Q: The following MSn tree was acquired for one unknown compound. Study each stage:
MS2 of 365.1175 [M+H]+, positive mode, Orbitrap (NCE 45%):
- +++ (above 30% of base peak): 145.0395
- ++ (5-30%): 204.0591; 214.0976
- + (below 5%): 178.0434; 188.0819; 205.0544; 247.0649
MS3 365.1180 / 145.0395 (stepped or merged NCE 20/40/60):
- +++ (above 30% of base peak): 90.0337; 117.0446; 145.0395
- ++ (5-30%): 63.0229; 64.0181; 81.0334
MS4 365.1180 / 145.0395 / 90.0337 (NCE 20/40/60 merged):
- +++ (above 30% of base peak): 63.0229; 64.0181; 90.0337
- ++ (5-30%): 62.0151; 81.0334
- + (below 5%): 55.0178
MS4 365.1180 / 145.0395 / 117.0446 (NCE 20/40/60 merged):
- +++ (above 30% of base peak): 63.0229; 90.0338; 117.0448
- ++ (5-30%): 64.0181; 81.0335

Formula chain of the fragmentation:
C18H17N6OS+, minus C10H12N4S gives C8H5N2O+, minus C2HNO gives C6H4N+
C18H17N6OS+, minus C10H12N4S gives C8H5N2O+, minus CO gives C7H5N2+
FORMULA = C18H16N6OS
SMILES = O=C(c1cnc2ccccn12)N1CCN(c2ncnc3ccsc23)CC1
